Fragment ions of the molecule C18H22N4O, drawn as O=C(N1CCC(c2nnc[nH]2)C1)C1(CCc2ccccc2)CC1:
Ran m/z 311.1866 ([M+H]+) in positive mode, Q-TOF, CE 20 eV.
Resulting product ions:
strong (>30%): 145.102 [C11H13+] 173.097 [C12H13O+] 311.187 [C18H23N4O+]
medium (5-30%): 131.050 [C9H7O+]
weak (<5%): 91.055 [C7H7+] 129.070 [C10H9+] 131.086 [C10H11+] 139.099 [C6H11N4+] 143.086 [C11H11+] 155.086 [C12H11+] 165.078 [C7H9N4O+]
